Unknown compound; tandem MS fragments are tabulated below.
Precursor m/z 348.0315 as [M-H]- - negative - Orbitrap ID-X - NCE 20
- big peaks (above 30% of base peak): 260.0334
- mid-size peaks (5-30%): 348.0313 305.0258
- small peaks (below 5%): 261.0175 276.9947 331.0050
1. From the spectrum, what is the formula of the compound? C14H12ClN5O2S
2. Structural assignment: CC(Sc1nc2c(cnn2-c2cccc(Cl)c2)c(=O)[nH]1)C(N)=O
3. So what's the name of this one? HS38
